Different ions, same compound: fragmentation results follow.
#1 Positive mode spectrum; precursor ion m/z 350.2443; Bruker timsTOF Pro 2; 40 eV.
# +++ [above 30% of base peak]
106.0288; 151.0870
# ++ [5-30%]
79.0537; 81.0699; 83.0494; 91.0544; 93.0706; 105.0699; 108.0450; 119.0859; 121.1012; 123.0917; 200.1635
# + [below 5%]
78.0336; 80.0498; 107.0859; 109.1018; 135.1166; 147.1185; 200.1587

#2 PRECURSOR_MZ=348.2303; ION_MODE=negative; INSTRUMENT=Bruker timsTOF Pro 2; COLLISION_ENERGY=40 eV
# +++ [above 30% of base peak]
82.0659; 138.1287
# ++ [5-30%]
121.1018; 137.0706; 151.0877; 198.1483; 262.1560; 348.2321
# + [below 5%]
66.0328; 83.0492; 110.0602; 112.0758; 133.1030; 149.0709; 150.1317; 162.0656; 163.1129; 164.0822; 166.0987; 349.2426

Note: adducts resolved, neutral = 349.2370 from 350.2443 as [M+H]+; 349.2376 from 348.2303 as [M-H]-.
1. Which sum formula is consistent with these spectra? C19H31N3O3
2. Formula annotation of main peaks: from the [M-H]- precursor, 262.1560 C14H20N3O2-, 151.0877 C8H11N2O-, 138.1287 C9H16N-, 137.0706 C7H9N2O-, 82.0659 C5H8N-
3. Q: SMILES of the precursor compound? N(Cc1ccc(C(=O)N(C)C)[nH]1)C(C1CCOCC1)C1(CO)CCC1
